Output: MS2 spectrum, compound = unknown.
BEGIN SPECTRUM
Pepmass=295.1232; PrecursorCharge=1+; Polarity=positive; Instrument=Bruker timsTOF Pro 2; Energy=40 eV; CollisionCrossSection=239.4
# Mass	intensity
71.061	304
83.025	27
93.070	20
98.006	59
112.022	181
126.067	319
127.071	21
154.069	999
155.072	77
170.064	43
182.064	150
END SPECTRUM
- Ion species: [M+H]+
- Based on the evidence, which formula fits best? C13H18N4O2S
- Deduced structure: CC1CCc2c(sc(=O)n2Cc2nc(N(C)C)no2)C1
